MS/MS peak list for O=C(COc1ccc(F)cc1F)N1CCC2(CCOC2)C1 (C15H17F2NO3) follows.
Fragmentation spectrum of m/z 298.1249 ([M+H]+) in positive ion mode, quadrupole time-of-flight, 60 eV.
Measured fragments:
70.065 [0.084]
80.050 [0.097]
82.065 [1.000]
84.045 [0.124]
84.081 [0.183]
95.049 [0.086]
96.081 [0.291]
98.061 [0.223]
98.096 [0.183]
112.076 [0.135]
126.092 [0.244]
140.071 [0.090]
CCS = 167.6
